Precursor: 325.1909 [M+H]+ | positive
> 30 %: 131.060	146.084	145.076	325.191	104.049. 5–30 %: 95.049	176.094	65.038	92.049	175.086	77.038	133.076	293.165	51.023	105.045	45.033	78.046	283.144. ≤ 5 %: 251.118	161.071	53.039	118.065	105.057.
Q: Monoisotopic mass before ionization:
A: 324.1838
Q: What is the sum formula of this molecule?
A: C20H24N2O2
Q: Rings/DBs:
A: 10
Q: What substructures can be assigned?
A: methoxy, benzene ring, imidazole
Q: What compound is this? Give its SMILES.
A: COCn1c(COc2cc(C)ccc2C(C)C)nc2ccccc21
Q: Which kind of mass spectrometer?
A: Orbitrap ID-X, MSn scans merged into one pseudo-MS2
Q: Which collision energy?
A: stepped or merged NCE 20/30/40/60
